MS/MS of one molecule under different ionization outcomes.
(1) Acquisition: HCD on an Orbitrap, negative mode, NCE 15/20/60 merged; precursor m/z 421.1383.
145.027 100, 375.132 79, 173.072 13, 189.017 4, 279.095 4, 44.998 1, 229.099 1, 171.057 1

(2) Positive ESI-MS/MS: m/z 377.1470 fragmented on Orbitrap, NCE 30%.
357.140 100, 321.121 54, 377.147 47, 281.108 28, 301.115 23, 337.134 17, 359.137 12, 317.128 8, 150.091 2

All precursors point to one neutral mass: 376.1401 from 421.1383 as [M+HCOO]-; 376.1397 from 377.1470 as [M+H]+.
formula	C20H19F3N2O2
fragments	from the [M+H]+ precursor, 357.140 C20H19F2N2O2+, 337.134 C20H18FN2O2+, 321.121 C17H16F3N2O+, 301.115 C17H15F2N2O+, 281.108 C17H14FN2O+
smiles	FC(F)(F)c1ccccc1C(=O)Nc1ccc2c(c1)N(C(=O)CC)CCC2
